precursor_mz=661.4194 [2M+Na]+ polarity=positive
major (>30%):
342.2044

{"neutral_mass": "319.2147", "formula": "C19H29NO3", "instrument": "Bruker timsTOF Pro 2", "collision_energy": "20 eV", "ccs": "247.6"}
